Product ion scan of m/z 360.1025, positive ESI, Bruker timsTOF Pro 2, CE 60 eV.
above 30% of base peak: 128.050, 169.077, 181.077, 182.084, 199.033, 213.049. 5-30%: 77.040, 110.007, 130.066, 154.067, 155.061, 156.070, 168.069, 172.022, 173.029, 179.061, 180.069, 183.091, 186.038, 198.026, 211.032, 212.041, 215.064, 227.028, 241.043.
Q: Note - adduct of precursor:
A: [M+H]+
Q: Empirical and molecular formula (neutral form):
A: C17H17N3O4S
Q: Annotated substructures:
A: ester; amide; alcohol; methoxy; benzene ring; thiophene; pyrazole
Q: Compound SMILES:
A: COC(=O)C(O)CNC(=O)c1cc2c(C)nn(-c3ccccc3)c2s1
